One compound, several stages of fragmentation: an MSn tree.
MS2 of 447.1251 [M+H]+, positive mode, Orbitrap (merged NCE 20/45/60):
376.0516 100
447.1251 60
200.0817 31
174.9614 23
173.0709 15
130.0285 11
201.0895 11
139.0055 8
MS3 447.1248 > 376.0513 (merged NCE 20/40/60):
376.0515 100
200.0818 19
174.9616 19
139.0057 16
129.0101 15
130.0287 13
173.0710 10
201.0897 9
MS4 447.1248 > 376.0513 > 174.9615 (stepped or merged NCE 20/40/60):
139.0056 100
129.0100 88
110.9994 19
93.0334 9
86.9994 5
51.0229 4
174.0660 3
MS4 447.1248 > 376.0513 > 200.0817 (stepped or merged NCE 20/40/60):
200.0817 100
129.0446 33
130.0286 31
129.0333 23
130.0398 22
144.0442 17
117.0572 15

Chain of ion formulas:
C21H24ClN4O3S+ -(C4H9N)-> C17H15ClN3O3S+ -(C11H11N3O)-> C6H4ClO2S+
C21H24ClN4O3S+ -(C4H9N)-> C17H15ClN3O3S+ -(C6H5ClO2S)-> C11H10N3O+
{"formula": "C21H23ClN4O3S", "smiles": "O=c1c2ccccc2c(CNS(=O)(=O)c2cccc(Cl)c2)nn1CCN1CCCC1"}
